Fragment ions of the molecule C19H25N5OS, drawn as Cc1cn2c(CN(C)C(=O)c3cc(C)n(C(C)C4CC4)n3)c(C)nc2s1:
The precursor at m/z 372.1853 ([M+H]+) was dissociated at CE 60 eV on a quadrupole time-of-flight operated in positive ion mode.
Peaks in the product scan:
TALL [over 30%]: 165.0489 [C8H9N2S+]. MEDIUM [5 to 30%]: 109.0404 [C5H5N2O+]	153.0491 [C7H9N2S+]. SHORT [up to 5%]: 125.0175	139.0335 [C6H7N2S+]	196.0915 [C9H14N3S+]	124.0220	138.0380	122.0723 [C6H8N3+]	151.0333 [C7H7N2S+]	106.0656 [C7H8N+].
